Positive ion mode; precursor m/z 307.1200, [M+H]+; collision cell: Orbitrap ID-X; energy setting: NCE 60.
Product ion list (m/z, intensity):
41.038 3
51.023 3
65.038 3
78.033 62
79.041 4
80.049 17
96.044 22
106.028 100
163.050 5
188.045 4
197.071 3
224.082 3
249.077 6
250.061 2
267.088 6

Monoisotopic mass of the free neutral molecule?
306.1117
Which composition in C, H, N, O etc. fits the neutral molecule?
C17H14N4O2
double_bond_equivalents:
13
Substructures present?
amide; benzene ring; pyridine; pyrimidine
Elucidated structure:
O=C(Nc1ccc2ncn(C3CC3)c(=O)c2c1)c1cccnc1
